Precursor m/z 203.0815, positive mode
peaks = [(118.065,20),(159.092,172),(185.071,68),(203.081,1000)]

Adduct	[M+H]+
Formula	C11H10N2O2
Fragments	185.071 C11H9N2O+, 159.092 C10H11N2+
Rdbe	8
Groups	carboxylic acid; benzene ring; pyrazole
Smiles	Cc1nn(-c2ccccc2)cc1C(=O)O
Instrument	Orbitrap ID-X
Collision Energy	NCE 20%
